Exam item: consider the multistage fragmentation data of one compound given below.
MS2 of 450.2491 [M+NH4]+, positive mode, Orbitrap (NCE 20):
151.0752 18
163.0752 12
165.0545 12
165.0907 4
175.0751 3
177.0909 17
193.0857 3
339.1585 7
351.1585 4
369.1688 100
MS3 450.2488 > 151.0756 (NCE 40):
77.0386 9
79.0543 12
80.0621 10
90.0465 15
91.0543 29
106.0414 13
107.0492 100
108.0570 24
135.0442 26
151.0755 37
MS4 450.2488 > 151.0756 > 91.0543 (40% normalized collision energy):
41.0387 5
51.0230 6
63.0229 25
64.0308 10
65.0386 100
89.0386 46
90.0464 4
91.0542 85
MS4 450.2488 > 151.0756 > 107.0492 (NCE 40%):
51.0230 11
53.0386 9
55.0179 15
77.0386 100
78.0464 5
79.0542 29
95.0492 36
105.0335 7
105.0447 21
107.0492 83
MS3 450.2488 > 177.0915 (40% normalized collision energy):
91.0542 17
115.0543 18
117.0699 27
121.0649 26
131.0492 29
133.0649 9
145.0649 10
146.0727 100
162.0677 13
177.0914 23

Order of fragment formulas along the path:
C24H36NO7+ -(C15H25NO5)-> C9H11O2+ -(C2H4O2)-> C7H7+
C24H36NO7+ -(C15H25NO5)-> C9H11O2+ -(C2H4O)-> C7H7O+
C24H36NO7+ -(C13H23NO5)-> C11H13O2+
1. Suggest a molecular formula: C24H32O7
2. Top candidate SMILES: COCC(Cc1ccc(OC)c(OC)c1)C(COC)Cc1cc(OC)c2c(c1)OCO2
3. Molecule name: Niranthin
